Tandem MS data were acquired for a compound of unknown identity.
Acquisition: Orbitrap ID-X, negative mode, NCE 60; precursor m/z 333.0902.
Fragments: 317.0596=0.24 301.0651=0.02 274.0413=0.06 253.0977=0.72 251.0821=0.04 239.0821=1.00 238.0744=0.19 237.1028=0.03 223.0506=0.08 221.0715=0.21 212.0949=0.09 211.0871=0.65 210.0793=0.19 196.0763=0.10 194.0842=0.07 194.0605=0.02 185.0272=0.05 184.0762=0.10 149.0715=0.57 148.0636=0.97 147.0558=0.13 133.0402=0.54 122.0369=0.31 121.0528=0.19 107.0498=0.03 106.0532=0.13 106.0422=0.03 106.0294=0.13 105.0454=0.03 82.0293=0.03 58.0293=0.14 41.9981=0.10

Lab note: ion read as [M-H]-, so M = 333.0902 + 1.0073 = 334.0975 Da.
Exam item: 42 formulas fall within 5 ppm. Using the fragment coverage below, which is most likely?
C10H19N6O3PS -0.7 ppm, 100%
C9H15FN8O3S +0.9 ppm, 96%
C11H19ClN6O2S -1.2 ppm, 99%
C16H15FN2O5 +2.9 ppm, 96%
C16H18N2O4S -3.7 ppm, 100%
Fragment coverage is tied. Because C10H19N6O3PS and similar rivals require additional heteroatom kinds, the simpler C16H18N2O4S is chosen (-3.7 ppm; RDBE 9).
Given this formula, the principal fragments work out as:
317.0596 C15H13N2O4S-, loss of CH4
149.0715 C8H9N2O-, loss of C8H8O3S
148.0636 C8H8N2O-, loss of C8H9O3S
133.0402 C7H5N2O-, loss of C9H12O3S
121.0528 C7H7NO-, loss of C9H10NO3S
Cleavage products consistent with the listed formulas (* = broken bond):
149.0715 *Nc1ccc(NC(C)=O)cc1
148.0636 *Nc1ccc(NC(C)=O)cc1
133.0402 *Nc1ccc(NC(*)=O)cc1
121.0528 *C(=O)Nc1ccc(*)cc1
In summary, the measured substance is c1(NC(C)=O)ccc(NS(=O)(=O)c2cc(C)ccc2OC)cc1, of composition C16H18N2O4S.
